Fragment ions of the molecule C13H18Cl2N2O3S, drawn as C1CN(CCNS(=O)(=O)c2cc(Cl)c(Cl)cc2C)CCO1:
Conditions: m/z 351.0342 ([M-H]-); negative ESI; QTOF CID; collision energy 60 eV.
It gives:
237.949 | 4 [C7H6Cl2NO2S-] / 222.938 | 14 [C7H5Cl2O2S-] / 204.928 | 3 [C7H3Cl2OS-] / 176.931 | 4 /
174.972 | 4 / 158.977 | 100 [C7H5Cl2-] / 138.993 | 2 / 64.969 | 27 [HO2S-] /
63.963 | 18 [O2S-]
CCS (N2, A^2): 177.5
